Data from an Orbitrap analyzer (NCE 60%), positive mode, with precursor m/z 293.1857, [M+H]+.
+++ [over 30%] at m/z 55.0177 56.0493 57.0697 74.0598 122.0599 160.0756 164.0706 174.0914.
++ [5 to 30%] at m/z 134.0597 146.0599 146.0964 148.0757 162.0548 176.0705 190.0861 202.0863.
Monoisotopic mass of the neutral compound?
292.1787
Formula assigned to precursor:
C16H25N2O3+
Top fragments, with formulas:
160.0756 C10H10NO+; 122.0599 C7H8NO+; 74.0598 C3H8NO+; 57.0697 C4H9+; 56.0493 C3H6N+
Which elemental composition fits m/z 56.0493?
C3H6N+
Name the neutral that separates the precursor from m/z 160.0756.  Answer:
C6H15NO2
Characteristic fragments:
57.0697 = butyl cation
Formula:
C16H24N2O3
RDBE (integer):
6
Q: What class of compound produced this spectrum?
Organoheterocyclic compounds > Quinolines and derivatives > Hydroquinolines
Which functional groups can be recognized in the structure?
lactam, alcohol, secondary amine, benzene ring
2D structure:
CC(C)(C)NCC(O)COc1cccc2c1CCC(=O)N2
Chemical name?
Carteolol
